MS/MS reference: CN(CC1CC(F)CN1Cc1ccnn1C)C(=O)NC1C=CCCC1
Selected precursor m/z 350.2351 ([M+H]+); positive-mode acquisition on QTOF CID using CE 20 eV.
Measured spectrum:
**TALL [30-100%]** 227.1675 [C11H20FN4+] 350.2363 [C18H29FN5O+]
**MEDIUM [5-30%]** 196.1251 [C10H15FN3+] 270.1736 [C12H21FN5O+] 95.0608 [C5H7N2+]
